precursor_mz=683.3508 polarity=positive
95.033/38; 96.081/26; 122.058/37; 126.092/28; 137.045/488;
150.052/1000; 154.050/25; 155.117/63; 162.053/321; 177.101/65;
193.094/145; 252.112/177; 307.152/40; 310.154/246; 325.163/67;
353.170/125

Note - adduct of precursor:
[2M+Na]+
Formula:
C16H22N6O2
Parent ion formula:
C32H44N12NaO4+
Interpreted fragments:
353.170 C16H22N6NaO2+, 177.101 C8H14N2NaO+, 162.053 C7H9NNaO2+, 155.117 C8H15N2O+, 150.052 C6H9NNaO2+
Q: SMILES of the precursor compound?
CNC(=O)CC1(O)CCCN(c2nnnn2-c2ccc(C)cc2)C1
Which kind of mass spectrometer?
Bruker timsTOF Pro 2
Energy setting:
60 eV
CCS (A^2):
252.1
